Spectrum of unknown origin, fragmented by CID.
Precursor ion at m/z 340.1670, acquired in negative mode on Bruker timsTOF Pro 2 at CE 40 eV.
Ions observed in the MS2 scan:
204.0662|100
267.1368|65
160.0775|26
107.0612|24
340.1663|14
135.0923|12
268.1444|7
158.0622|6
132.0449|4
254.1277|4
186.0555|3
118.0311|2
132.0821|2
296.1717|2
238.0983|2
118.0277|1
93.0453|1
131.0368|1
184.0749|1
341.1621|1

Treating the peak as [M-H]- leaves a neutral of 340.1670 + 1.0073 = 341.1743 Da.
Q: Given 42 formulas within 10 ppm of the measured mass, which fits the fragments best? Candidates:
C19H23N3O3 +1.0 ppm, 98%
C13H24N7O2P +4.0 ppm, 99%
C12H20FN9O2 +5.5 ppm, 99%
C15H19N9O +8.9 ppm, 99%
Equally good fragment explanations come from C19H23N3O3 and C15H19N9O. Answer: C19H23N3O3, with +1.0 ppm error and RDBE 10.
Fragment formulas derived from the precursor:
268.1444 C16H18N3O-, loss of C3H4O2
204.0662 C11H10NO3-, loss of C8H12N2
160.0775 C10H10NO-, loss of C9H12N2O2
158.0622 C10H8NO-, loss of C9H14N2O2
135.0923 C8H11N2-, loss of C11H11NO3
132.0449 C8H6NO-, loss of C11H16N2O2
Annotation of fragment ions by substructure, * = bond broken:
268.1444 *Cc1ccc(NC(=O)c2cnc(C)nc2C(C)C)cc1
204.0662 *C(=O)Nc1ccc(CC(C)C(=O)O)cc1
135.0923 *c1cnc(C)nc1C(C)C
132.0449 *Cc1ccc(NC(*)=O)cc1
Here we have 2-methyl-3-{4-[2-methyl-4-(propan-2-yl)pyrimidine-5-amido]phenyl}propanoic acid, C19H23N3O3, whose SMILES is Cc1ncc(C(=O)Nc2ccc(CC(C)C(=O)O)cc2)c(C(C)C)n1.
